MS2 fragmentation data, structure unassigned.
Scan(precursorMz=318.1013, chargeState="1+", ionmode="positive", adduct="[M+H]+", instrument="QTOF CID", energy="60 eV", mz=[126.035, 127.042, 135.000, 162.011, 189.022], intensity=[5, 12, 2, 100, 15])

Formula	C16H16ClN3O2
Rdbe	10
Groups	amide; lactam; benzene ring; pyridine; aryl chloride
Smiles	CC1CC(=O)NCCN1C(=O)c1ccc2ccc(Cl)cc2n1
